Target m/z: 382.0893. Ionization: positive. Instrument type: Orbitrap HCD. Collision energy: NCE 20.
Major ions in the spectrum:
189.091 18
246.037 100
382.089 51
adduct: [M+H]+
precursor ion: C16H20N3O4S2+
fragments: 246.037 C8H12N3O2S2+, 189.091 C12H13O2+
formula: C16H19N3O4S2
rdbe: 9
smiles: Cc1nc(N2CCCC2c2ccc3c(c2)OCCO3)sc1S(N)(=O)=O
